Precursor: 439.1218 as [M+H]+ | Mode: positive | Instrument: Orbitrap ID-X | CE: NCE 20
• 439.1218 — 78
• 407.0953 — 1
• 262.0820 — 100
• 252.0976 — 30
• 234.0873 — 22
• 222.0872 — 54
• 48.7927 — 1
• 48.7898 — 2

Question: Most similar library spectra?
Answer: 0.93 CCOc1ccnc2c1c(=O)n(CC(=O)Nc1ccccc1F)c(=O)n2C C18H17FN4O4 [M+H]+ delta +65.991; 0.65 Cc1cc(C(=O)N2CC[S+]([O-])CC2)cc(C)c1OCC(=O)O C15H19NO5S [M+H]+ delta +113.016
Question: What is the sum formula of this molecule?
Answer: C19H17F3N4O5
Question: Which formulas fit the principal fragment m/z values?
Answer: 262.0820 C12H12N3O4+; 234.0873 C11H12N3O3+; 222.0872 C10H12N3O3+
Question: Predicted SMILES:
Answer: COc1c(C)cnc2c1c(=O)n(CC(=O)Nc1ccc(OC(F)(F)F)cc1)c(=O)n2C
